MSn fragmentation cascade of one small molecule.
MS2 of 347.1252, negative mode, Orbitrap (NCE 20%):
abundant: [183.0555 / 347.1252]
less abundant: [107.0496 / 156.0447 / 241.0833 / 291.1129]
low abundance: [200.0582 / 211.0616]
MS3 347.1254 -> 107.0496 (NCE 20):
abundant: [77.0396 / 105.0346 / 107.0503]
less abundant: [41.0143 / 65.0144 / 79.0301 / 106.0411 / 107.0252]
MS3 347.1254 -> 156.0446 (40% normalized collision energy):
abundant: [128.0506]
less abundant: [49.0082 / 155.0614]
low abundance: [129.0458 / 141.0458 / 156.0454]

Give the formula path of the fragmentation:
C18H15N6O2- -(C11H8N6O)-> C7H7O-
C18H15N6O2- -(C8H9N5O)-> C10H6NO-
Q: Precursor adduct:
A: [M-H]-
Q: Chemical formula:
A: C18H16N6O2
Q: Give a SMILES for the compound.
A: CC1=C(C(=O)OCc2ccccc2)C(c2ccccn2)n2nnnc2N1
